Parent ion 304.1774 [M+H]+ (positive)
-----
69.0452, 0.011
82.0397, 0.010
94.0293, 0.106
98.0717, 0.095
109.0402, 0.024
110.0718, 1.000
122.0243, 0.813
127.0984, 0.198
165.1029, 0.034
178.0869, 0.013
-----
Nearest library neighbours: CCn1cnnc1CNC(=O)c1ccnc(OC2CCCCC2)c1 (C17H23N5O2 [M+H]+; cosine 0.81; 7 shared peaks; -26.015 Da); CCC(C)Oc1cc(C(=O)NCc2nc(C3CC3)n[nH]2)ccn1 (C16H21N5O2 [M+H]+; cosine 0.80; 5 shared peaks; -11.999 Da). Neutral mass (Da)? 303.1695. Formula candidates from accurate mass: C7H23ClFN9O (+1.0 ppm), C10H24F3N5S (-1.1 ppm), C12H22FN5O3 (-1.8 ppm), C15H21N5O2 (+2.0 ppm), C10H21F4N5O (+6.3 ppm); 14 CHNOPSFCl formulas within 10 ppm. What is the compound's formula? C15H21N5O2. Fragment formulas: 165.1029 C9H13N2O+; 127.0984 C5H11N4+; 122.0243 C6H4NO2+; 110.0718 C5H8N3+; 98.0717 C4H8N3+; 94.0293 C5H4NO+. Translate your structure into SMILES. CC(C)COc1ncccc1C(=O)NCCc1nncn1C. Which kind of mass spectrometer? Bruker timsTOF Pro 2. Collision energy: 40 eV. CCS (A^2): 175.5.
